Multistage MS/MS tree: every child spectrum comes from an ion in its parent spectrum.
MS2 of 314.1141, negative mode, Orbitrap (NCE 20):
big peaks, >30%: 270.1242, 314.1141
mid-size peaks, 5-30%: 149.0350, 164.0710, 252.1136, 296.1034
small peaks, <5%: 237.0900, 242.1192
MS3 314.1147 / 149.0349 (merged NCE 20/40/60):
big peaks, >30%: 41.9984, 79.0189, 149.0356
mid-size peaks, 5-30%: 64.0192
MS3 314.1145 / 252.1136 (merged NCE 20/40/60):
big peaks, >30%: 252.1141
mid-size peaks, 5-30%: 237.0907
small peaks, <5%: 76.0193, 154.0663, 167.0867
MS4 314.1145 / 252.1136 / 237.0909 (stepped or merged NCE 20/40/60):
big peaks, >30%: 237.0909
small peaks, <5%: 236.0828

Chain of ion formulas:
C16H16N3O4-, minus C9H11NO2 gives C7H5N2O2-
C16H16N3O4-, minus CH2O3 gives C15H14N3O-, minus CH3 gives C14H11N3O-
Q: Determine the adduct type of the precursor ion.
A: [M-H]-
Q: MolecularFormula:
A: C16H17N3O4
Q: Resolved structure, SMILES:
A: Cc1n[nH]c(=O)c(C(=O)N(C)Cc2ccc(C(=O)O)cc2)c1C
